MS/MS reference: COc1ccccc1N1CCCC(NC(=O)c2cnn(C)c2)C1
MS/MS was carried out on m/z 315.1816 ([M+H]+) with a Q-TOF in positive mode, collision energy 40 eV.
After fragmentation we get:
less abundant, 5-30%: m/z 175.099; 174.092; 160.077; 159.104; 158.097; 147.068; 146.061; 136.076; 134.060; 133.053; 131.072; 130.066
abundant, above 30% of base peak: m/z 192.114; 190.123; 162.092; 109.040
CCS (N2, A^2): 175.6
